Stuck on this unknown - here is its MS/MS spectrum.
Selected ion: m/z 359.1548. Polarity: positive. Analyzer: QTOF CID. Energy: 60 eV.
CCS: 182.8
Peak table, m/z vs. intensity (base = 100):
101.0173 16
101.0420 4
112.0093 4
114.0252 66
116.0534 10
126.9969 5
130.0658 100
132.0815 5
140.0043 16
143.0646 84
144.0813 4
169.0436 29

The [M+H]+ assignment implies a neutral mass of 359.1548 - 1.0073 = 358.1475 Da.
Got 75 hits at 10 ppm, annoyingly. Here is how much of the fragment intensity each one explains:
C15H23FN4O3S +0.1 ppm, 100%
C16H27N2O3PS -1.3 ppm, 100%
C18H22N4O2S +3.3 ppm, 100%
Tie-break: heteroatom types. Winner C18H22N4O2S (+3.3 ppm, RDBE 10); runner-up C15H23FN4O3S needs more element kinds.
Explaining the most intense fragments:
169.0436 C7H9N2OS+, loss of C11H14N2O
143.0646 C6H11N2S+, loss of C12H12N2O2
140.0043 C5H4N2OS+, loss of C13H19N2O
130.0658 C9H8N+, loss of C9H15N3O2S; indolylmethyl (quinolinium)
126.9969 C4H3N2OS+, loss of C14H20N2O
114.0252 C4H6N2S+, loss of C14H17N2O2
101.0173 C3H5N2S+, loss of C15H18N2O2
Fragment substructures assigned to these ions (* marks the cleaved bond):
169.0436 *C(=O)Nc1ncc(CCC)s1
143.0646 *Nc1ncc(CCC)s1
140.0043 *Cc1cnc(NC(*)=O)s1
130.0658 *Cc1c[nH]c2ccccc12
In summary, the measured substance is CCCc1cnc(NC(=O)NC(CO)Cc2c[nH]c3ccccc23)s1, of composition C18H22N4O2S.
